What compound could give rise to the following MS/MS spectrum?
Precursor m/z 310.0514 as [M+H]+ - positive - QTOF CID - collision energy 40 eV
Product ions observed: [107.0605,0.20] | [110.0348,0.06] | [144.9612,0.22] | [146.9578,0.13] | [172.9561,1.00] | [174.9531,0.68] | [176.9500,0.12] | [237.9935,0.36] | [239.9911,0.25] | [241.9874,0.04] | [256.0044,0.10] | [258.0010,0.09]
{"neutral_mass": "309.0436", "formula": "C14H13Cl2N3O", "smiles": "O=C(Nc1nccn1CC1CC1)c1ccc(Cl)c(Cl)c1"}
